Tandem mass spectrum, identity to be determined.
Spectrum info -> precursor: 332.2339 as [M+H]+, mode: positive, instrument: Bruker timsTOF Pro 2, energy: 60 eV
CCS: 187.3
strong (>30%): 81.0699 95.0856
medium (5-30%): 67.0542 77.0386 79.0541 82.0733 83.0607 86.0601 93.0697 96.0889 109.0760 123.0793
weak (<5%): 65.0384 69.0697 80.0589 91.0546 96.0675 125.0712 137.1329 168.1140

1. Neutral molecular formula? C19H29N3O2
2. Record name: 4-(decahydronaphthalene-2-carbonyl)-2-(1-methyl-1H-pyrazol-4-yl)morpholine
3. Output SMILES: Cn1cc(C2CN(C(=O)C3CCC4CCCCC4C3)CCO2)cn1
